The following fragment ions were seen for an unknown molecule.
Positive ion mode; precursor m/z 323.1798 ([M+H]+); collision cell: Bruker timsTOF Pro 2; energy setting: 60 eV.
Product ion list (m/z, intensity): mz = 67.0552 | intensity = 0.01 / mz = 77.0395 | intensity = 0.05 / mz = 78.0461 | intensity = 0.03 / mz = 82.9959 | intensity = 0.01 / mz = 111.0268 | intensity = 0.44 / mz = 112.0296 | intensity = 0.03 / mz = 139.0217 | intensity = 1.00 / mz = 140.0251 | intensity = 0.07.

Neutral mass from [M+H]+: 323.1798 - 1.0073 = 322.1725 Da.
Accurate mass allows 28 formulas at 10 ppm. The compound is C17H26N2O2S (+3.2 ppm, 6 rings plus double bonds).
Can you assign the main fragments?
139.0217 C7H7OS+, loss of C10H20N2O
111.0268 C6H7S+, loss of C11H20N2O2
77.0395 C6H5+, loss of C11H22N2O2S
Fragment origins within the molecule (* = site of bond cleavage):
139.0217 *C(=O)c1csc(C)c1C
111.0268 *c1csc(C)c1C
Result: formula C17H26N2O2S, SMILES Cc1scc(C(=O)N2CCC(C3CC(N)CCO3)CC2)c1C
